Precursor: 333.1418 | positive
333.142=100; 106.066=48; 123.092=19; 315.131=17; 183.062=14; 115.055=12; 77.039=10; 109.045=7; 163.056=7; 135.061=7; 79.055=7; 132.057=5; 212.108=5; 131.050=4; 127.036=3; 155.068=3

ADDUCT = [M+H]+
NEUTRAL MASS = 332.1336
FORMULA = C18H18F2N2O2
FRAGMENTS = 315.131 C18H17F2N2O+, 183.062 C10H9F2O+, 132.057 C9H8O+, 131.050 C9H7O+, 127.036 C7H5F2+, 115.055 C9H7+, 109.045 C7H6F+, 106.066 C7H8N+
SMILES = Cc1ccnc(CNC(=O)C2Cc3ccccc3OC2C(F)F)c1
INSTRUMENT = Bruker timsTOF Pro 2
COLLISION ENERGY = stepped 20/40/60 eV
CCS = 175.1
